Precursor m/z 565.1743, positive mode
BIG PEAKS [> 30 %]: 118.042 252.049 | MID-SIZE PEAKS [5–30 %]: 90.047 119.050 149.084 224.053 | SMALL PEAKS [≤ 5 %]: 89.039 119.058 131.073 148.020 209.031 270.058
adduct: [2M+H]+
formula: C16H14N2OS
rdbe: 11
smiles: CNC(=O)c1cccc(CSc2cccc(C#N)c2)c1
instrument: Bruker timsTOF Pro 2
collision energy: 60 eV
ccs: 216.6
